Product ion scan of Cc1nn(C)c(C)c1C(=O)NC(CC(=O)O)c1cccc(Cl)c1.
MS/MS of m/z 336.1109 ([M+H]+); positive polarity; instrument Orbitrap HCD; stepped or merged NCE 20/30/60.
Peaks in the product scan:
- S > 30 %: 111.0918 [C6H11N2+] / 137.0711 [C7H9N2O+] / 336.1111 [C16H19ClN3O3+]
- M 5–30 %: 56.0496 / 113.0156 [C6H6Cl+] / 141.0105 / 276.0903 [C14H15ClN3O+]
- W ≤ 5 %: 68.0496 / 70.0653 / 95.0494 / 110.0842 [C6H10N2+] / 154.0976 [C7H12N3O+]
